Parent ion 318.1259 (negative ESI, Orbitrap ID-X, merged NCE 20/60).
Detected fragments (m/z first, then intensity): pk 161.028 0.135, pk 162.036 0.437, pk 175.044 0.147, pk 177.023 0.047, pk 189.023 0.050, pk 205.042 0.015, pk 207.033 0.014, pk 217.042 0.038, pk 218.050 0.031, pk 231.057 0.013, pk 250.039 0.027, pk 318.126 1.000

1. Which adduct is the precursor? [M-H]-
2. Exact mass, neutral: 319.1332
3. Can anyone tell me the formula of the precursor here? C16H17FN3O3-
4. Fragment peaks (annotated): 189.023 C10H4FNO2-, 162.036 C9H5FNO-, 161.028 C9H4FNO-
5. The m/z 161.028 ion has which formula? C9H4FNO-
6. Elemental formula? C16H18FN3O3
7. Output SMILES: c1ccc(F)c2[nH]cc(C(=O)NCCN3CCOCC3)c(=O)c12
